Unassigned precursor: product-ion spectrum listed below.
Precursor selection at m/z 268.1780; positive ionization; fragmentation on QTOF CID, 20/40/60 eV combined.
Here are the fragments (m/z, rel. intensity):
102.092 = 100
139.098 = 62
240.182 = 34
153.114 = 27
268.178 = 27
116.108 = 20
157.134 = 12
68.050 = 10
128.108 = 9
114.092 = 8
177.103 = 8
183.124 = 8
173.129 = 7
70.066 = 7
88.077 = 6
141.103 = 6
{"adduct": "[M+H]+", "neutral_mass": "267.1695", "precursor_ion": "C12H22N5O2+", "fragments": "240.182 C11H22N5O+, 157.134 C8H17N2O+, 153.114 C7H13N4+, 139.098 C6H11N4+, 128.108 C7H14NO+, 116.108 C6H14NO+, 102.092 C5H12NO+, 68.050 C4H6N+", "neutral_losses": "CO (carbon monoxide) to 240.182", "formula": "C12H21N5O2", "rdbe": "5", "groups": "lactam; methoxy; tertiary amine", "smiles": "Cn1cc(CN2CCCN(CCOC)C(=O)C2)nn1"}
